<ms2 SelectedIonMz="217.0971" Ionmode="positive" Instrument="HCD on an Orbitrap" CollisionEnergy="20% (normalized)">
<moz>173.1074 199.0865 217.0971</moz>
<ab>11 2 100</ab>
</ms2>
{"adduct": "[M+H]+", "neutral_mass": "216.0899", "formula": "C12H12N2O2", "fragments": "173.1074 C11H13N2+", "smiles": "Cc1ccc(-n2ncc(C(=O)O)c2C)cc1"}
